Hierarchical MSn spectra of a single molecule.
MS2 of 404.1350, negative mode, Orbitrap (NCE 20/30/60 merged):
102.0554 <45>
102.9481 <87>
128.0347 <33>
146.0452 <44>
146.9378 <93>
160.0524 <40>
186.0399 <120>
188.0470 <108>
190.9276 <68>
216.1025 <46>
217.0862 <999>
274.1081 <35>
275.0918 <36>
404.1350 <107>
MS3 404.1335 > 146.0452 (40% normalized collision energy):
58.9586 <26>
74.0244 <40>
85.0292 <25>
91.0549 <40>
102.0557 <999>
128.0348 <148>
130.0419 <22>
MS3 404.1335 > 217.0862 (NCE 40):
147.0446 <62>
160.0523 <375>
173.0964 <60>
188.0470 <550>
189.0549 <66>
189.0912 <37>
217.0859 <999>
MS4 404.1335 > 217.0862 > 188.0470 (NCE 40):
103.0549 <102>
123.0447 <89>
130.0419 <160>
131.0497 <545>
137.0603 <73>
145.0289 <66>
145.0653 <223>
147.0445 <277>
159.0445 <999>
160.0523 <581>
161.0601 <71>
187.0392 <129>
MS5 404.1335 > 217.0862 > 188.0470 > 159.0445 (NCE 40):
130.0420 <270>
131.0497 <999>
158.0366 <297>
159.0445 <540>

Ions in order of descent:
C20H22NO8- -(C15H14O4)-> C5H8NO4-
C20H22NO8- -(C7H9NO5)-> C13H13O3- -(C2H5)-> C11H8O3- -(CHO)-> C10H7O2-
The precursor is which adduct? [M-H]-
Molecular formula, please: C20H23NO8
Which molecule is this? EiM07-16914
Annotation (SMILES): CCCc1cc(=O)oc2c(C)c(OCC(=O)NC(CCC(=O)O)C(=O)O)ccc12
